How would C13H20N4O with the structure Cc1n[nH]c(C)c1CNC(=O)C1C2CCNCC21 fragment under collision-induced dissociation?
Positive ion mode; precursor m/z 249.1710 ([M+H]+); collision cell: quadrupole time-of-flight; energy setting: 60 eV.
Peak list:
# HIGH (over 30%)
68.0501 [C4H6N+], 109.0763 [C6H9N2+]
# MID (5 to 30%)
70.0659 [C4H8N+], 77.0397 [C6H5+], 80.0498 [C5H6N+], 97.0748 [C5H9N2+]
